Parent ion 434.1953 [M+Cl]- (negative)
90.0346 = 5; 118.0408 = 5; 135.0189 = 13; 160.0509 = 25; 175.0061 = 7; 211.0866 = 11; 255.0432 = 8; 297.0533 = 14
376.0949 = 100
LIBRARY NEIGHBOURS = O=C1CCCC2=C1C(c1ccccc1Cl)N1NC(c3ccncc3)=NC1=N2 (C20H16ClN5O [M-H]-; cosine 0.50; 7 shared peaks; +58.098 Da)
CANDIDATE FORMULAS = C19H31F2N5S (-2.3 ppm), C21H29N5O3 (-2.9 ppm), C14H34N5O6P (+3.1 ppm); 27 CHNOPSFCl formulas within 5 ppm
FORMULA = C21H29N5O3
GROUPS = amide; pyridine; pyrazole
SMILES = n1(C)nc(C)c(CCCN(C)C(=O)COc2ccc(NC(=O)C3CC3)cn2)c1C
NAME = N-[6-({METHYL[3-(1,3,5-TRIMETHYL-1H-PYRAZOL-4-YL)PROPYL]CARBAMOYL}METHOXY)PYRIDIN-3-YL]CYCLOPROPANECARBOXAMIDE
INSTRUMENT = Orbitrap ID-X, MSn scans merged into one pseudo-MS2
COLLISION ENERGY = stepped or merged NCE 15/20/40/60
